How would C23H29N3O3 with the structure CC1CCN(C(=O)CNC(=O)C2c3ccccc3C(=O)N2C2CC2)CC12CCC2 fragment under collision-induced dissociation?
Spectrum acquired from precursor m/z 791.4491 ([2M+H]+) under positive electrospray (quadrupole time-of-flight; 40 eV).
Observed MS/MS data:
- high: 140.144 [C9H18N+] 237.197 396.230 [C23H30N3O3+]
- mid: 197.165 [C11H21N2O+] 229.098 [C13H13N2O2+] 257.093 [C14H13N2O3+]
- low: 172.077 [C11H10NO+]
Collision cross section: 279.5
